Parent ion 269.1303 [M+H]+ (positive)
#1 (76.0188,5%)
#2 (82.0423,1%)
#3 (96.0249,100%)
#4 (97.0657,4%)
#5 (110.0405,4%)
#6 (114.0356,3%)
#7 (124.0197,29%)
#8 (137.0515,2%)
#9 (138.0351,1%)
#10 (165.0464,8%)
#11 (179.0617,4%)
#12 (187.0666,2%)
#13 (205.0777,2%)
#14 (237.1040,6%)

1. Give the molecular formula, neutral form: C13H17FN2O3
2. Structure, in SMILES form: COCC1CC(OC)CN1C(=O)c1ccc(F)cn1
3. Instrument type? Bruker timsTOF Pro 2
4. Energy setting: 40 eV
5. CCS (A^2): 156.1
